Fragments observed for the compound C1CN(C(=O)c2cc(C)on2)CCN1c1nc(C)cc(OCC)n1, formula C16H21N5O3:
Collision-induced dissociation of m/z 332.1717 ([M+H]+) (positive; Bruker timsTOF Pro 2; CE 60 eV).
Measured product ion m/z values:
(69.0086, 8)
(84.0450, 38)
(96.0448, 9)
(109.0404, 100)
(110.0606, 10)
(111.0558, 6)
(126.0670, 54)
(135.0557, 7)
(138.0677, 28)
(150.0669, 20)
(152.0826, 77)
(164.0828, 15)
(178.0985, 15)
(179.0909, 9)
(180.1135, 8)
CCS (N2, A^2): 175.8
